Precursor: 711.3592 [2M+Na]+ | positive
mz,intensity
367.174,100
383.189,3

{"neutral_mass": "344.1848", "formula": "C18H24N4O3", "precursor_ion": "C36H48N8NaO6+", "instrument": "Bruker timsTOF Pro 2", "collision_energy": "40 eV", "ccs": "244.9"}
